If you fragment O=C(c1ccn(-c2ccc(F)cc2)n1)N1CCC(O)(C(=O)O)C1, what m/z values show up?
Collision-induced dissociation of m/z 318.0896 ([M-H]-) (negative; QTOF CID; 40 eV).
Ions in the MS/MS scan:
productMz=272.083 height=6
productMz=216.058 height=8
productMz=178.063 height=2
productMz=161.052 height=100
productMz=134.041 height=19
productMz=110.041 height=22
productMz=110.024 height=3
